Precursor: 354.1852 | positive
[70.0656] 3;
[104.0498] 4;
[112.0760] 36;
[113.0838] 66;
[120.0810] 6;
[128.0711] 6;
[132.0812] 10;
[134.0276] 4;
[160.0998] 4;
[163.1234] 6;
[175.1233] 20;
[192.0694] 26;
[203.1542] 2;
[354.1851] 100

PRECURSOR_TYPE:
[M+H]+
Enter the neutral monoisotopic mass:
353.1773
Top-ranked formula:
C17H27N3O3S
Structure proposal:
CC(CN1CCN(c2ccccc2)CC1)NC(=O)C(C)S(C)(=O)=O
Instrument:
Bruker timsTOF Pro 2
CE:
stepped 20/40/60 eV
Collision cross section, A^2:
182.8
